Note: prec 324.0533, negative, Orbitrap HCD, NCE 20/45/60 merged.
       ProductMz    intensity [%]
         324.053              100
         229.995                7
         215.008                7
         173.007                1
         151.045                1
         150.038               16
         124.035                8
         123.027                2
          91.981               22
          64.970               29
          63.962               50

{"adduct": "[M-H]-", "candidate_formulas": "C15H16FNO2S2 (-0.2 ppm), C8H18Cl2FN3O5 (-0.5 ppm), C10H8F5N5O2 (+2.3 ppm), C8H14ClFN7O2P (-4.1 ppm); 41 CHNOPSFCl formulas within 5 ppm", "formula": "C15H16FNO2S2", "groups": "sulfonamide, benzene ring, thiophene, aryl fluoride", "smiles": "O=S(=O)(Cc1ccc(F)cc1)NCC1(c2cccs2)CC1"}
